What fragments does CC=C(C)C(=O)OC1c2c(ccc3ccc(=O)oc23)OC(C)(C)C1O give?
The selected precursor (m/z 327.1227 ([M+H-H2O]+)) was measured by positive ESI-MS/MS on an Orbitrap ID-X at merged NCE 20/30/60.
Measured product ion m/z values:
55.0540,72% <C4H7+> | 83.0488,100% <C5H7O+> | 128.0620,3% | 227.0705,29% <C14H11O3+> | 245.0809,3% <C14H13O4+> | 327.1230,5% <C19H19O5+>
